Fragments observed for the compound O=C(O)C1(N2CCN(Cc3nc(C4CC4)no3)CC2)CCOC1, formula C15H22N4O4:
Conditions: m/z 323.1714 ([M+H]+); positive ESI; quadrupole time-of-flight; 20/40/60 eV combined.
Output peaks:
83.061 → 7 / 97.076 → 7 / 98.084 → 80 / 213.124 → 100 / 323.172 → 10
CCS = 175.4
